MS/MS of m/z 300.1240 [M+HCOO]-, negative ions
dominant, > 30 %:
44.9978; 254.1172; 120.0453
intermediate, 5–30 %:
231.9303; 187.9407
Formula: C16H17NO2
Fragments: 120.0453 C7H6NO-
Smiles: O=C(NC(CO)Cc1ccccc1)c1ccccc1
Name: N-benzoylphenylalaninol
Instrument: Orbitrap ID-X
Collision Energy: stepped or merged NCE 15/20/60
